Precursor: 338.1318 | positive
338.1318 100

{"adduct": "[M+H]+", "candidate_formulas": "C11H20F5N3OS (-0.6 ppm), C19H19N3OS (-1.1 ppm), C14H22F2NO4P (-2.8 ppm), C20H20NO2P (+4.0 ppm); 28 CHNOPSFCl formulas within 5 ppm", "formula": "C19H19N3OS", "instrument": "Orbitrap ID-X", "collision_energy": "NCE 20%"}
